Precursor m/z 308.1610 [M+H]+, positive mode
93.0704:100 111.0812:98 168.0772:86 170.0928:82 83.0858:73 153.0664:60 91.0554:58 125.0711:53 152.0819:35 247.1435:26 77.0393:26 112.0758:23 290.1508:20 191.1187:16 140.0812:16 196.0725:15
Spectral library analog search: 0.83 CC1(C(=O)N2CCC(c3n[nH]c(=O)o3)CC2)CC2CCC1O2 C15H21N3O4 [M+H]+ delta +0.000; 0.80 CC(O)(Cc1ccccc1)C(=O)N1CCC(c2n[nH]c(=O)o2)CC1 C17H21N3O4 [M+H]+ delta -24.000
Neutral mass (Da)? 307.1532
Formulas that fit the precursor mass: C15H21N3O4 (+1.7 ppm), C13H23F2N3OS (+2.4 ppm), C15H24ClF2NO (+7.4 ppm), C13H20F3N3O2 (+9.6 ppm); 21 CHNOPSFCl formulas within 10 ppm
Candidate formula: C15H21N3O4
Which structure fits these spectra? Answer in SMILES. O=C(N1CCC(c2n[nH]c(=O)o2)CC1)C12CCCC1OCC2
Instrument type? Bruker timsTOF Pro 2
Energy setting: 40 eV
Collision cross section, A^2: 169.5
